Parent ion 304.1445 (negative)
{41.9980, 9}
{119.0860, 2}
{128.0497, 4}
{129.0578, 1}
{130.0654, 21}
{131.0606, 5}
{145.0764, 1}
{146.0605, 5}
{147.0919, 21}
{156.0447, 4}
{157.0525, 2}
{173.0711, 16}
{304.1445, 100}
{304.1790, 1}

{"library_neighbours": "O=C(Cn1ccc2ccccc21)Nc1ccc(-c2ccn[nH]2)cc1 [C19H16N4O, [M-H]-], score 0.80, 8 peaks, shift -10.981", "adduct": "[M-H]-", "formula": "C19H19N3O", "smiles": "Cc1ccc(C=NNC(=O)Cc2c[nH]c3ccccc23)c(C)c1", "name": "N'-(2,4-dimethylbenzylidene)-2-(1H-indol-3-yl)acetohydrazide", "instrument": "Orbitrap ID-X", "collision_energy": "merged NCE 20/45/60"}
